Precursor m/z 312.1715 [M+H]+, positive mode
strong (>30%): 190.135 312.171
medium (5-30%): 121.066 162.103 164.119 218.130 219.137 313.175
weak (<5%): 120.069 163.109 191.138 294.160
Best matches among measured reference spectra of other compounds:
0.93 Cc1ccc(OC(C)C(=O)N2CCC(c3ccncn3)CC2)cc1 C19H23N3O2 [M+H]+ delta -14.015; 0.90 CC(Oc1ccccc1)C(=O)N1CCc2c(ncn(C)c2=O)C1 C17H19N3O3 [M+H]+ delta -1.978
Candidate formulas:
C16H26NO3P (-2.6 ppm), C18H21N3O2 (+2.7 ppm), C8H19F2N9O2 (+4.0 ppm); 25 CHNOPSFCl formulas within 10 ppm
Molecular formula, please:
C18H21N3O2
Fragment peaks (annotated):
190.135 C11H16N3+; 164.119 C9H14N3+; 121.066 C8H9O+
Structure, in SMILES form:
CC(Oc1ccccc1)C(=O)N1CCC(c2ccncn2)CC1
Instrument:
Bruker timsTOF Pro 2
Collision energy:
20 eV
Collision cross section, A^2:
175.7
